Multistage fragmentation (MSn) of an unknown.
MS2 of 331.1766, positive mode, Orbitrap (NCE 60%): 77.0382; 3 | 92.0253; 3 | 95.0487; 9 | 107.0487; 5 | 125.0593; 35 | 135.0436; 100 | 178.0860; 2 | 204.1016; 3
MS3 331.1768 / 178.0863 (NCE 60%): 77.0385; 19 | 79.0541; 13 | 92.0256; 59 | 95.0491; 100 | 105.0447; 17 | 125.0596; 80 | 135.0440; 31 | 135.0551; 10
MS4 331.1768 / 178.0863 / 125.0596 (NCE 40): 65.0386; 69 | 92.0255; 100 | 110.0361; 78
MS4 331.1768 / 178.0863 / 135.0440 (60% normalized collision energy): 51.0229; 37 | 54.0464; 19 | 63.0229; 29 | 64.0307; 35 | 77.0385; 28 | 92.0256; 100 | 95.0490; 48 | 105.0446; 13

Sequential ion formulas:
C17H23N4O3+, minus C7H11N3O gives C10H12NO2+, minus C3H3N gives C7H9O2+
C17H23N4O3+, minus C7H11N3O gives C10H12NO2+, minus C2H5N gives C8H7O2+
Q: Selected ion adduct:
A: [M+H]+
Q: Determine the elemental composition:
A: C17H22N4O3
Q: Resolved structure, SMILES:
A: COc1cccc(C(=O)N2CCN(C(C)c3nc(C)no3)CC2)c1
